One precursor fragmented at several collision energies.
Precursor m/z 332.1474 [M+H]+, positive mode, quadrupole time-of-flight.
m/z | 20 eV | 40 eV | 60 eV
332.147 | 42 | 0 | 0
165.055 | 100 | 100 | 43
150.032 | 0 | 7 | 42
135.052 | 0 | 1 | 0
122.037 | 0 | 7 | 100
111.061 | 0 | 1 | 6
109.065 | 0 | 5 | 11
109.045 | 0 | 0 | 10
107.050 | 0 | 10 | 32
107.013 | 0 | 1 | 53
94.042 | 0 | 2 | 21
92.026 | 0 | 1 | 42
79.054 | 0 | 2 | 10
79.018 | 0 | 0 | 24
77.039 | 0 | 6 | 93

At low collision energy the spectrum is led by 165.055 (C9H9O3+); at high energy, 122.037 (C7H6O2+) takes over.
Fragments	165.055 C9H9O3+, 122.037 C7H6O2+, 109.065 C7H9O+, 107.050 C7H7O+, 94.042 C6H6O+, 92.026 C6H4O+, 79.054 C6H7+, 79.018 C5H3O+
Formula	C16H20F3NO3
Smiles	COc1ccc(OC)c(C(=O)NC2CCCCC2C(F)(F)F)c1
